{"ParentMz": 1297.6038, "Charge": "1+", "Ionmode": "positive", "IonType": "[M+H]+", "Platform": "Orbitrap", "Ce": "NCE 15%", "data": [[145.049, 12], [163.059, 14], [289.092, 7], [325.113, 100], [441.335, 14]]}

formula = C60H96O30
rdbe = 13
class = Prenol lipids / Terpene glycosides
np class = Terpenoids; Triterpenoids
groups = ester; alcohol; glycoside
smiles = C1(OC(=O)C23CCC(C)(C)CC2C2=CCC4C5(C)CCC(O)C(C)(C(=O)OC6OC(CO)C(O)C(O)C6O)C5CCC4(C)C2(C)CC3)OC(COC2OC(CO)C(O)C(O)C2OC2OC(CO)C(O)C(O)C2O)C(O)C(OC2OC(CO)C(O)C(O)C2O)C1O
main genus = Gypsophila
